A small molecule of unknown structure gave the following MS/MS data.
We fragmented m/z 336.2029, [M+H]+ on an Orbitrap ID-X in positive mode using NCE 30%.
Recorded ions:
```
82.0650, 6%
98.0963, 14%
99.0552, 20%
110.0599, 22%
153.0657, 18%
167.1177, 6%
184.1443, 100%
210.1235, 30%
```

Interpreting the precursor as [M+H]+ gives M = 336.2029 - 1.0073, i.e. 335.1956 Da.
Exam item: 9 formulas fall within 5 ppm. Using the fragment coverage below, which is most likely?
C16H25N5O3 -0.3 ppm, 100%
C11H26ClN9O +2.2 ppm, 100%
C10H26N9O2P +2.7 ppm, 100%
C13H26FN5O4 -3.8 ppm, 78%
Result: C16H25N5O3 (-0.3 ppm, RDBE 7). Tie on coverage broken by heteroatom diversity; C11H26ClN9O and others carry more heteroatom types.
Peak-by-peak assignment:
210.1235 C10H16N3O2+, loss of C6H10N2O
184.1443 C9H18N3O+, loss of C7H8N2O2
167.1177 C9H15N2O+, loss of C7H11N3O2
153.0657 C7H9N2O2+, loss of C9H17N3O
110.0599 C6H8NO+, loss of C10H18N4O2
99.0552 C4H7N2O+, loss of C12H19N3O2
98.0963 C6H12N+, loss of C10H14N4O3
Bond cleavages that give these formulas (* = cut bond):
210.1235 *C(=O)N1CCC(CN2CCNC2=O)CC1
184.1443 *N1CCC(CN2CCNC2=O)CC1
167.1177 *CCC(CC*)CN1CCNC1=O
153.0657 *C(=O)NCc1coc(CC)n1
The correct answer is N-[(2-ethyl-1,3-oxazol-4-yl)methyl]-4-[(2-oxoimidazolidin-1-yl)methyl]piperidine-1-carboxamide, C16H25N5O3, SMILES C1CN(C(=O)NCc2coc(CC)n2)CCC1CN1CCNC1=O.
